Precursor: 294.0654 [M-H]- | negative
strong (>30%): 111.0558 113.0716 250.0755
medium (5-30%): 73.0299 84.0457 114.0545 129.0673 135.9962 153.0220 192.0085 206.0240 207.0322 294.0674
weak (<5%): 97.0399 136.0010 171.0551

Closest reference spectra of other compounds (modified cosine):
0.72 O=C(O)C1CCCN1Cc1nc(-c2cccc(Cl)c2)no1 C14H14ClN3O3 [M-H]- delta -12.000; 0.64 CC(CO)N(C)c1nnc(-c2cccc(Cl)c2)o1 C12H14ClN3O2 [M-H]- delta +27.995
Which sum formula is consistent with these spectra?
C13H14ClN3O3
Assign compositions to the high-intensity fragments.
250.0755 C12H13ClN3O-, 207.0322 C10H8ClN2O-, 153.0220 C7H6ClN2-, 114.0545 C5H8NO2-, 97.0399 C4H5N2O-, 84.0457 C4H6NO-, 73.0299 C3H5O2-
So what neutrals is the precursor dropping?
CO2 (carbon dioxide) to 250.0755
Structure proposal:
c1(-c2noc(CN(C)C(C)C(=O)O)n2)cccc(Cl)c1
Which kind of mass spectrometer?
Bruker timsTOF Pro 2
Collision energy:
20 eV
CCS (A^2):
177.5
